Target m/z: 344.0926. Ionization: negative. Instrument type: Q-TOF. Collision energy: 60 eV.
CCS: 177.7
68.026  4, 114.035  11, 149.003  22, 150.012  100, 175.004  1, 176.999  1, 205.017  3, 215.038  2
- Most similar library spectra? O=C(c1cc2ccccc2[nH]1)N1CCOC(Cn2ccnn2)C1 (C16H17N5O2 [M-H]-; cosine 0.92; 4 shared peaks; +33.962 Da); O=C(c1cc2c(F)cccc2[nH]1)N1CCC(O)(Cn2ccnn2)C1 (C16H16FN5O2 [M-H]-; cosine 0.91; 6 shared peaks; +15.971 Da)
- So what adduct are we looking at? [M-H]-
- Predicted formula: C16H16ClN5O2
- Assign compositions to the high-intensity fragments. 150.012 C8H5ClN-, 149.003 C8H4ClN-, 114.035 C8H4N-
- Substructures: amide, benzene ring, indole, morpholine, aryl chloride
- What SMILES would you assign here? O=C(c1cc2cc(Cl)ccc2[nH]1)N1CCOC(Cn2ccnn2)C1
